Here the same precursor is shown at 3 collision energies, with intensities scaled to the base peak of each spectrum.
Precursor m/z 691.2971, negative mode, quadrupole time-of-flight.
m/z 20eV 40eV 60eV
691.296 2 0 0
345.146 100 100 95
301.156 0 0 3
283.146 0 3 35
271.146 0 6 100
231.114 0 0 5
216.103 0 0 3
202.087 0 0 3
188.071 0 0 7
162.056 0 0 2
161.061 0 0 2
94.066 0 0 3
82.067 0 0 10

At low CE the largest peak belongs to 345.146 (C18H21N2O5-); by high CE, 271.146 (C16H19N2O2-) is largest.
{"adduct": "[2M-H]-", "formula": "C18H22N2O5", "smiles": "O=C(c1ccc2c(c1)COC2)N1CCN(C2(C(=O)O)CCOC2)CC1"}
